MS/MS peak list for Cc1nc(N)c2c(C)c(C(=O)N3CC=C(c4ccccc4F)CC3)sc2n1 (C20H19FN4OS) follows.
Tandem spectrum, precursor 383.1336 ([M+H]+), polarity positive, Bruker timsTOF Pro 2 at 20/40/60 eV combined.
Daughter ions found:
{"peak_mz": [110.006,137.017,146.053,163.033,165.012,178.044,180.053,206.039,208.040,218.039,235.065,237.063,383.134], "rel_int": [2,37,3,2,7,23,5,78,7,5,33,3,100], "assignment": ["","","C10H7F+","C8H7N2S+","","","","C9H8N3OS+","C8H8N4OS+","C10H8N3OS+","C10H11N4OS+","","C20H20FN4OS+"]}
